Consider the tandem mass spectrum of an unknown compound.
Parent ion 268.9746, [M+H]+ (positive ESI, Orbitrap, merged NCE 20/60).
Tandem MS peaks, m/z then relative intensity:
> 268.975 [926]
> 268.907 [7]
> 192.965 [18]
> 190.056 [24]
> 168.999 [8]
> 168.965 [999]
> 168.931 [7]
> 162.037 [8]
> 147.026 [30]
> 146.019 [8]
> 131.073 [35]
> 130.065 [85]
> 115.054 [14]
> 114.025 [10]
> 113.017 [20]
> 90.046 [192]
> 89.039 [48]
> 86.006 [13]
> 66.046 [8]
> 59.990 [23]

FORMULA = C10H9BrN2S
RDBE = 7
SMILES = c1cc(Br)ccc1Cc1cnc(N)s1
